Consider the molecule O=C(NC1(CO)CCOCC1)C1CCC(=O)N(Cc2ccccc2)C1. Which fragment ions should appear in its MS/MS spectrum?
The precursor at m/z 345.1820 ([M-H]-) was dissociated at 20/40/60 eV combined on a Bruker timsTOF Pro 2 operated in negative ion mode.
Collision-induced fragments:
high [30-100%] at m/z 345.183	212.130.
mid [5-30%] at m/z 98.061	188.109	214.087	152.108	210.113.
low [0-5%] at m/z 194.118	182.119	156.066	150.104.
